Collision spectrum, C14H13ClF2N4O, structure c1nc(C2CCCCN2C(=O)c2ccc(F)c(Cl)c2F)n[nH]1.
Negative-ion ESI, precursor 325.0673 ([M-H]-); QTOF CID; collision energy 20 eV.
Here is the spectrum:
**m, 5-30%** 146.9820, 278.0496
**s, >30%** 305.0614
CCS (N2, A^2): 241.0
